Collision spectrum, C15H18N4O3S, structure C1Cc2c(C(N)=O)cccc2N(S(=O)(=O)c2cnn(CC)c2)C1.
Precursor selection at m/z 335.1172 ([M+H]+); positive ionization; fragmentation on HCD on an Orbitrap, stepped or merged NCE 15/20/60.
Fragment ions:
114.996 ... 4 "C3H3N2OS+", 117.057 ... 14 "C8H7N+", 130.065 ... 57 "C9H8N+", 131.073 ... 47 "C9H9N+", 132.081 ... 27 "C9H10N+", 143.027 ... 6 "C5H7N2OS+", 158.060 ... 12 "C10H8NO+", 159.022 ... 5 "C5H7N2O2S+", 159.068 ... 7 "C10H9NO+", 173.071 ... 4 "C10H9N2O+", 176.095 ... 16 "C10H12N2O+", 318.091 ... 100 "C15H16N3O3S+"
